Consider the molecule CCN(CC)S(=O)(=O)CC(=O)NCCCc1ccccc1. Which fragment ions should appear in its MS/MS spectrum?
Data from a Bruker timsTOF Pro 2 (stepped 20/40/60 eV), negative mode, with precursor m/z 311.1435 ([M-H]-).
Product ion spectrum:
63.963 : 4 <O2S->
78.986 : 15 <CH3O2S->
118.967 : 4 <C2HNO3S->
122.027 : 15 <C3H8NO2S->
150.059 : 19 <C5H12NO2S->
160.077 : 4 <C10H10NO->
162.092 : 9 <C10H12NO->
190.087 : 100
210.059 : 3 <C10H12NO2S->
238.055 : 34 <C11H12NO3S->
311.144 : 38 <C15H23N2O3S->
CCS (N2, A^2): 177.6
